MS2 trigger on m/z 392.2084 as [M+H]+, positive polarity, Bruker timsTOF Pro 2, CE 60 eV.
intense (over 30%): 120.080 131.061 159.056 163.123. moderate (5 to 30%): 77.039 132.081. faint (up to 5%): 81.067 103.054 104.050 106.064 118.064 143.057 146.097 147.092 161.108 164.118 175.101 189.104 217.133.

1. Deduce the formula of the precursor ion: C22H26N5O2+
2. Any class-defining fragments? 77.039 = phenyl
3. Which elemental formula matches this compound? C22H25N5O2
4. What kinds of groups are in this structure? amide; aniline nitrogen; benzene ring; piperazine; pyrazole
5. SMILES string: O=C(Cc1ccc2cn[nH]c2c1)NCCC(=O)N1CCN(c2ccccc2)CC1
